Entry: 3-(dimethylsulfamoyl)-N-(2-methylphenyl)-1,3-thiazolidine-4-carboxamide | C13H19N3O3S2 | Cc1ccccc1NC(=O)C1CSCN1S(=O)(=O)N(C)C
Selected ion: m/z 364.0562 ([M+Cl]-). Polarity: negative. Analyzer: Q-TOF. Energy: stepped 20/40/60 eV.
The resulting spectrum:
<peak mz="84.976" i="31.3"/> | <peak mz="84.979" i="16.7"/> | <peak mz="106.068" i="17.1"/> | <peak mz="192.049" i="90.2"/> | <peak mz="328.079" i="100.0"/>
CCS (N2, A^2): 177.1
